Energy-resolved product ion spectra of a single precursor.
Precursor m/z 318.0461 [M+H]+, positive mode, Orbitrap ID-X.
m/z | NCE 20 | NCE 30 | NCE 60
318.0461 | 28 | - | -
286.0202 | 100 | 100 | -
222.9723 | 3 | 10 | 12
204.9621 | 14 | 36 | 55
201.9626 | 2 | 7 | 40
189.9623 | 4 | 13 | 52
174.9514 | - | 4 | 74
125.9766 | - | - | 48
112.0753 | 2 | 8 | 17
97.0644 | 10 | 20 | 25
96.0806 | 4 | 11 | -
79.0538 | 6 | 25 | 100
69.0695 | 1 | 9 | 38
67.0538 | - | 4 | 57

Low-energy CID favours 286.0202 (C11H12NO4S2+), whereas high-energy CID favours 79.0538 (C6H7+).
Fragment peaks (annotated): 286.0202 C11H12NO4S2+, 204.9621 C6H5O4S2+, 201.9626 C6H4NO3S2+, 189.9623 C5H4NO3S2+, 174.9514 C5H3O3S2+, 125.9766 C5H2O2S+, 112.0753 C6H10NO+, 97.0644 C6H9O+
Proposed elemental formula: C12H15NO5S2
Best-matching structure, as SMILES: COC(=O)c1sccc1S(=O)(=O)N1C2CCC1COC2
